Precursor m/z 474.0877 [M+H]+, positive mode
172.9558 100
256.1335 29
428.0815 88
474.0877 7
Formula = C24H21Cl2NO5
Fragments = 428.0815 C23H20Cl2NO3+; 256.1335 C16H18NO2+; 172.9558 C7H3Cl2O+
Rdbe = 14
Class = Organic acids and derivatives > Carboxylic acids and derivatives > Amino acids, peptides, and analogues
Smiles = COc1cccc(OC)c1-c1ccc(CC(NC(=O)c2c(Cl)cccc2Cl)C(=O)O)cc1
Instrument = Orbitrap ID-X
Collision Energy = NCE 15
